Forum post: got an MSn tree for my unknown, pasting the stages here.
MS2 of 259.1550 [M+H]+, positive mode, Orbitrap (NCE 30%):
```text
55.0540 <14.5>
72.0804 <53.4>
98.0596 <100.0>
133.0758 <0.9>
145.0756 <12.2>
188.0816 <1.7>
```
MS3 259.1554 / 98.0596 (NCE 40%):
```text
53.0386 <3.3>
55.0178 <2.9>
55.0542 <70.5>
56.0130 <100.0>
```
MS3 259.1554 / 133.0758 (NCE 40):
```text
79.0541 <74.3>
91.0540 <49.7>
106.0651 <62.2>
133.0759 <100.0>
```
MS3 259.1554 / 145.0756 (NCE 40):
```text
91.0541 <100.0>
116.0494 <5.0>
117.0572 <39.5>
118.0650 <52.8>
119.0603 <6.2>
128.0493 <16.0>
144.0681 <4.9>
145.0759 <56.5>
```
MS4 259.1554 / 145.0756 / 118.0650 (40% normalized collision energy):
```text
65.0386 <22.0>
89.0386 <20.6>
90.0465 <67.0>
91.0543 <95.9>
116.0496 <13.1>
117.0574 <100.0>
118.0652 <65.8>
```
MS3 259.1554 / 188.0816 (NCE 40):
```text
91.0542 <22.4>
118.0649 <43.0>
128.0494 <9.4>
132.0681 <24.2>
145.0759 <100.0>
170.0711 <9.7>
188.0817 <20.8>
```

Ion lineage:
C14H19N4O+, minus C9H11N3 gives C5H8NO+
C14H19N4O+, minus C6H10N2O gives C8H9N2+
C14H19N4O+, minus C5H10N2O gives C9H9N2+, minus CHN gives C8H8N+
C14H19N4O+, minus C4H9N gives C10H10N3O+
Q: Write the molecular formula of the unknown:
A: C14H18N4O
Q: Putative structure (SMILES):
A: O=C(NCCc1ccc2cn[nH]c2c1)N1CCCC1
